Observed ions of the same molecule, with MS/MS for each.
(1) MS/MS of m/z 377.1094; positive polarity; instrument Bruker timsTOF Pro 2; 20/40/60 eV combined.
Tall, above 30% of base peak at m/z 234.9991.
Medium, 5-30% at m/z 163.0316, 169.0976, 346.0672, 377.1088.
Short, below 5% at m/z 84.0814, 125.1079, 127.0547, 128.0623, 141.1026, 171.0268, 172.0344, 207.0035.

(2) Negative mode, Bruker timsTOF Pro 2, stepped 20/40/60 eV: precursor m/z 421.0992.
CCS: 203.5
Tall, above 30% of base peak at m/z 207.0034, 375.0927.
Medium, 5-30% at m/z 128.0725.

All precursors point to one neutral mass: 376.1021 from 377.1094 as [M+H]+; 376.1010 from 421.0992 as [M+HCOO]-.
Molecular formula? C19H21ClN2O2S
Assigned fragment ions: from the [M+H]+ precursor, 346.0672 C18H17ClNO2S+; 234.9991 C12H8ClOS+; 171.0268 C11H7S+; 169.0976 C8H13N2O2+; 125.1079 C7H13N2+
Can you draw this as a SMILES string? CNC(=O)C1CCCN(C(=O)c2cc(C)c(-c3cccc(Cl)c3)s2)C1
